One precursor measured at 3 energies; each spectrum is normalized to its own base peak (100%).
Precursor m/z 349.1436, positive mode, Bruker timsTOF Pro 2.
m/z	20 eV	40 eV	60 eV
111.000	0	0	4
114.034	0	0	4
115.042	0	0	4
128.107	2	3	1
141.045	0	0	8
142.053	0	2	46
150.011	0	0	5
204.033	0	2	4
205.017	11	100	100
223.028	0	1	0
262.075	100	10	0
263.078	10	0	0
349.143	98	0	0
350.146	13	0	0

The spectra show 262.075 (C13H13ClN3O+) as the strongest signal at low energy, with 205.017 (C10H6ClN2O+) taking its place at high energy.
Question: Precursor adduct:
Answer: [M+H]+
Question: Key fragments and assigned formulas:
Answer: 262.075 C13H13ClN3O+, 205.017 C10H6ClN2O+, 142.053 C9H6N2+
Question: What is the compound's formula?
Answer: C17H21ClN4O2
Question: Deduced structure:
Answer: CC(CNC(=O)c1ccn(-c2ccccc2Cl)n1)N1CCOCC1
